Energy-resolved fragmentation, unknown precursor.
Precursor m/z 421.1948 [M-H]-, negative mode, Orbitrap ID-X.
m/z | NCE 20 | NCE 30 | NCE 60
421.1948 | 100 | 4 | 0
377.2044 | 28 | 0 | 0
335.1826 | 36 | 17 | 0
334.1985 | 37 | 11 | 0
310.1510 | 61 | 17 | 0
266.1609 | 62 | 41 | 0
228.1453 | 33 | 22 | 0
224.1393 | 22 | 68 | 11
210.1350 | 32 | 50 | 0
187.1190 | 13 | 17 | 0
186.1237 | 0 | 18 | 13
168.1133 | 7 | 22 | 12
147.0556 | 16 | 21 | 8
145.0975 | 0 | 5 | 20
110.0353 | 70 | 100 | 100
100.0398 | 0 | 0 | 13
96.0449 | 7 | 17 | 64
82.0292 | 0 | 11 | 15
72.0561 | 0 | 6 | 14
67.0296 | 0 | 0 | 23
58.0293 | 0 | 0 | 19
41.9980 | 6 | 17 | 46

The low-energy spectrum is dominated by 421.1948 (C17H25N8O5-), the high-energy spectrum by 110.0353 (C4H4N3O-).
1. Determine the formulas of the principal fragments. 377.2044 C16H25N8O3-, 335.1826 C15H23N6O3-, 334.1985 C15H24N7O2-, 310.1510 C13H20N5O4-, 266.1609 C12H20N5O2-, 228.1453 C9H18N5O2-, 224.1393 C11H18N3O2-, 186.1237 C8H16N3O2-
2. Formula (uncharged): C17H26N8O5
3. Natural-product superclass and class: Carbohydrates; Nucleosides
4. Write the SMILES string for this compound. CN(CCC(N)CC(=O)NC1C=CC(n2ccc(N)nc2=O)OC1C(=O)O)C(=N)N
5. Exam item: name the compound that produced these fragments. Blasticidin S
